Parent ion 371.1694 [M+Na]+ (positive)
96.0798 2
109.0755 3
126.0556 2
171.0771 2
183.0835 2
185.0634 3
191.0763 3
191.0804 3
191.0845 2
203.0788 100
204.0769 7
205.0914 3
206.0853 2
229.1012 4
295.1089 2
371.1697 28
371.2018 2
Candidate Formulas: C17H24N4O4 (+1.2 ppm), C12H27F3N4O2S (-1.4 ppm), C12H25ClN8O2 (+3.7 ppm); 38 CHNOPSFCl formulas within 10 ppm
Formula: C17H24N4O4
Fragments: 204.0769 C10H10N3O2+, 203.0788 C9H12N2NaO2+, 191.0804 C10H11N2O2+
Groups: amide; lactam
Name: N-methyl-1-{1-[5-methyl-2-(propan-2-yl)-1,3-oxazole-4-carbonyl]azetidin-3-yl}-5-oxopyrrolidine-3-carboxamide
Smiles: CNC(=O)C1CC(=O)N(C2CN(C(=O)c3nc(C(C)C)oc3C)C2)C1
Instrument: Bruker timsTOF Pro 2
Collision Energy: 40 eV
Ccs: 184.7
